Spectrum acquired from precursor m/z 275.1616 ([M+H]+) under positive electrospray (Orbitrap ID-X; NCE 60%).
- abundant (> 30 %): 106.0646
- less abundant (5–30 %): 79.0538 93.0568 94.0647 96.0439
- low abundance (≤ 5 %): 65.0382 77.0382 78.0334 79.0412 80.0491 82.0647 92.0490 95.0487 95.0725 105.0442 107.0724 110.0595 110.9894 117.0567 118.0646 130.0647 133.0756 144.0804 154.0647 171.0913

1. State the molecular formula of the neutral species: C13H18N6O
2. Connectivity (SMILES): CC(C)(NC(N)=O)c1cn(CCc2cccnc2)nn1
